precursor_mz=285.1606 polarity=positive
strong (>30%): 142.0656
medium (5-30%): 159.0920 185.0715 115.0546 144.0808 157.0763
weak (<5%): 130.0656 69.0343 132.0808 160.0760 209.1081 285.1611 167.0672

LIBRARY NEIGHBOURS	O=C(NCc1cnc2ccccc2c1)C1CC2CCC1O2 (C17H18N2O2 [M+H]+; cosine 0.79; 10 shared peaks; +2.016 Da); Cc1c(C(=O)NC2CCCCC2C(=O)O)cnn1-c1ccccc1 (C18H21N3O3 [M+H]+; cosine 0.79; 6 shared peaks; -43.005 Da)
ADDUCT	[M+H]+
CANDIDATE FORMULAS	C8H22FN6O2P (+2.6 ppm), C17H20N2O2 (+3.0 ppm), C14H24N2O2S (-8.9 ppm); 22 CHNOPSFCl formulas within 10 ppm
FORMULA	C17H20N2O2
GROUPS	amide; benzene ring; pyridine
NAME	rac-(2R,3S)-2-ethyl-N-[(quinolin-3-yl)methyl]oxolane-3-carboxamide
SMILES	CCC1OCCC1C(=O)NCc1cnc2ccccc2c1
INSTRUMENT	Bruker timsTOF Pro 2
COLLISION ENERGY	40 eV
